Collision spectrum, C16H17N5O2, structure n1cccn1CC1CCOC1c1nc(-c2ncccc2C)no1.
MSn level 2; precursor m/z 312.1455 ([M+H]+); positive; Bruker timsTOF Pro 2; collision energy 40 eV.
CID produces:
[83.050, 100]
[92.051, 17]
[98.061, 3]
[119.061, 6]
[121.077, 3]
[134.072, 4]
[146.072, 8]
[151.051, 2]
[179.082, 4]
Ion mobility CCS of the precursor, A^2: 166.1
